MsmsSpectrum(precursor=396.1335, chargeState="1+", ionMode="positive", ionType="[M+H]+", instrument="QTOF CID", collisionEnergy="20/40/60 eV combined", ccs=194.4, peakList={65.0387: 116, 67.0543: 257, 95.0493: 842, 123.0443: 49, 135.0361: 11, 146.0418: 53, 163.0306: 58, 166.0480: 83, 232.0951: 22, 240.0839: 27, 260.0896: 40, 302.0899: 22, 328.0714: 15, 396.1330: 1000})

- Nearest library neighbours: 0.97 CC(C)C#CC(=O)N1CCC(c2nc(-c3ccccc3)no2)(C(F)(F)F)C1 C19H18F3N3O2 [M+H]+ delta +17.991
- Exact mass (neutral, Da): 395.1257
- Write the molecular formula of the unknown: C19H17F4N3O2
- Can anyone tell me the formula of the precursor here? C19H18F4N3O2+
- SMILES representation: CC(C)C#CC(=O)N1CCC(c2nc(-c3ccc(F)cc3)no2)(C(F)(F)F)C1
